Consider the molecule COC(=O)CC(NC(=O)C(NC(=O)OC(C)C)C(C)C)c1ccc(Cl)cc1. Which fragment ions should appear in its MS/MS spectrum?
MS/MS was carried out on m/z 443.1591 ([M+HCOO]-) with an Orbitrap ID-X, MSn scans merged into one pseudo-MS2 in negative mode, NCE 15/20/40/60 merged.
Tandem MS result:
+++, 30-100%: 141.0667 [C6H9N2O2-] 337.0945 [C16H18ClN2O4-]. ++, 5-30%: 41.9983 [CNO-] 98.0119. +, 0-5%: 44.9978 [CHO2-].
